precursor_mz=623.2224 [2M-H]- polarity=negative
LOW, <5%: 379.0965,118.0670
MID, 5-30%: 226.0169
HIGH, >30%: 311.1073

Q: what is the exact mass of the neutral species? 312.1144
What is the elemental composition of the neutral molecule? C14H20N2O4S
Fragment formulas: 311.1073 C14H19N2O4S-; 226.0169 C9H8NO4S-
Best-matching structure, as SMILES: OC(=O)C(Cc1ccccc1)NS(=O)(=O)N1CCCC1C
Instrument: Bruker timsTOF Pro 2
Energy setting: 20 eV
Collision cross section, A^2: 235.7
